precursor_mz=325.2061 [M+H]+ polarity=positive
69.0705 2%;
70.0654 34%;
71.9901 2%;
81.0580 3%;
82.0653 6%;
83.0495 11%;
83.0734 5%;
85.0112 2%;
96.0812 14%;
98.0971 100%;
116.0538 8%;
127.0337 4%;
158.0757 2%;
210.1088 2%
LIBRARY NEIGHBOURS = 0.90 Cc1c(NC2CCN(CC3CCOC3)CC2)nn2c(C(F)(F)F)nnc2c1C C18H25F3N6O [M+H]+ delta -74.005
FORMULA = C16H28N4OS
FRAGMENTS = 98.0971 C6H12N+, 96.0812 C6H10N+, 83.0495 C5H7O+, 82.0653 C5H8N+, 70.0654 C4H8N+
SMILES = CC(C)Cc1nsc(NC2CCN(CC3CCOC3)CC2)n1
INSTRUMENT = Bruker timsTOF Pro 2
COLLISION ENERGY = 60 eV
CCS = 175.0
